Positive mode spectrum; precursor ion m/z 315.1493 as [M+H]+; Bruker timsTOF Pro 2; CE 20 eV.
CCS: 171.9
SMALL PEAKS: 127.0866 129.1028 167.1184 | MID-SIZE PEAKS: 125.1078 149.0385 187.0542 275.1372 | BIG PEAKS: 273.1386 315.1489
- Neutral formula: C13H22N4O3S
- Molecular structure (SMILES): CC(=O)N1CCN(S(=O)(=O)c2cn[nH]c2C(C)(C)C)CC1
